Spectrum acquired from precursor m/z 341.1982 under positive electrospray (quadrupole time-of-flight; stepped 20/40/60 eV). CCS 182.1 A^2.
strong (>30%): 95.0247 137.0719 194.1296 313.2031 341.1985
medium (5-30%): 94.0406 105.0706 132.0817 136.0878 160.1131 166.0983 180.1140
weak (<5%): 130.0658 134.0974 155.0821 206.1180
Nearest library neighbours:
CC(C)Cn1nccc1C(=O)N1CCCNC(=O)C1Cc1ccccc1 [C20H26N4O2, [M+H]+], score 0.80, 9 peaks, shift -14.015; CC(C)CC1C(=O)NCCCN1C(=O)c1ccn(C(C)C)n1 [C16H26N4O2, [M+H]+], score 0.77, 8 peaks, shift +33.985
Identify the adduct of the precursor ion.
[M+H]+
Monoisotopic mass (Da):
340.1899
Possible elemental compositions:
C13H30Cl2N6 (+0.1 ppm), C12H24N10S (+0.9 ppm), C19H24N4O2 (+2.9 ppm), C15H30ClFN2O3 (-5.8 ppm); 36 CHNOPSFCl formulas within 10 ppm
Predicted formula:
C19H24N4O2
Label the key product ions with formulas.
313.2031 C18H25N4O+, 194.1296 C10H16N3O+, 137.0719 C7H9N2O+
Mass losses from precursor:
CO (carbon monoxide) to 313.2031
Assigned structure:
CC(C)n1cnc(C(=O)N2CCCNC(=O)C2Cc2ccccc2)c1
